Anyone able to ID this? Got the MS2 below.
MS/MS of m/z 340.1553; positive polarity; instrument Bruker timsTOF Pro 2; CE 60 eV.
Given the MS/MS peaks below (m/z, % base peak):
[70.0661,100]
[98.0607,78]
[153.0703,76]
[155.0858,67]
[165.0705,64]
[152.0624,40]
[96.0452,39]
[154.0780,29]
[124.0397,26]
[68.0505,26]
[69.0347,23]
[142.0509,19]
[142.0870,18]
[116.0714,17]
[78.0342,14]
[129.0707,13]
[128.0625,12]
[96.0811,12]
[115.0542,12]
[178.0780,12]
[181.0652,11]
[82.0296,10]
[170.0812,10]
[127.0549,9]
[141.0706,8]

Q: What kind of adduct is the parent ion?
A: [M+H]+
Q: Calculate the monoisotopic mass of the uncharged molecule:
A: 339.1471
Q: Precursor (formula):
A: C20H22NO4+
Q: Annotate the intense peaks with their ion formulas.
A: 165.0705 C13H9+, 155.0858 C12H11+, 153.0703 C12H9+, 98.0607 C5H8NO+, 70.0661 C4H8N+
Q: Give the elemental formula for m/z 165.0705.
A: C13H9+
Q: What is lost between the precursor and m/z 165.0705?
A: C7H13NO4
Q: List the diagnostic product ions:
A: 70.0661 = pyrrolinium (proline/pyrrolidine immonium)
Q: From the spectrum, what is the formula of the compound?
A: C20H21NO4
Q: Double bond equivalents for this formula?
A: 11
Q: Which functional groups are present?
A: carboxylic acid, amide, benzene ring, pyrrolidine
Q: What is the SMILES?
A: O=C(O)C1CCN(C(=O)CCOc2ccccc2-c2ccccc2)C1
